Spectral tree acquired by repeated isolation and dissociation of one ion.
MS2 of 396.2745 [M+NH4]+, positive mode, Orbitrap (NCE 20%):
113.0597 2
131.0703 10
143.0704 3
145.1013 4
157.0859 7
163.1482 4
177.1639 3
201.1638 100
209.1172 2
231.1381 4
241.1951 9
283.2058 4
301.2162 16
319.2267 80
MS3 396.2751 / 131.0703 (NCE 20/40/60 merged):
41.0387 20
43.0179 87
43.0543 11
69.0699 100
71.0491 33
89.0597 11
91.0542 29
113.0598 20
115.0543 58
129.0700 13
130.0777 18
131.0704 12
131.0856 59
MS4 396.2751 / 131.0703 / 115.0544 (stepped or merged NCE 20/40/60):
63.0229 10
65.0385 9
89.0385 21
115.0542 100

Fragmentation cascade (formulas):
C22H38NO5+, minus C16H27NO2 gives C6H11O3+
Molecular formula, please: C22H34O5. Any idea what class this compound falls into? Diterpenoids. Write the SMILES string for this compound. CC(=O)OCC1=CCC2C(C)(C)CCCC2(C)C12CCC(C)(CC(=O)O)O2. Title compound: 17-Acetoxygrindelic acid. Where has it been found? Grindelia hirsutula, Grindelia camporum, among others.
